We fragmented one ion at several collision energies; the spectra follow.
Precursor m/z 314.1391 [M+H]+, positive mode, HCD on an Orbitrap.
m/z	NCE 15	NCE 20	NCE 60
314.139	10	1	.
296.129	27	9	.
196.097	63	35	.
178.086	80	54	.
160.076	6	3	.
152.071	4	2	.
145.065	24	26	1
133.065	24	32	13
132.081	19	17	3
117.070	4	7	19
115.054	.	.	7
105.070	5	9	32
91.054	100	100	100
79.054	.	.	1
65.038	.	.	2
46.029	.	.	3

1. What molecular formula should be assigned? C18H19NO4
2. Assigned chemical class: Phenylpropanoids and polyketides / Phenylpropanoic acids
3. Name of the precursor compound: CPA inhibitor
4. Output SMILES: c1cccc(CC(=O)N(O)CC(Cc2ccccc2)C(=O)O)c1
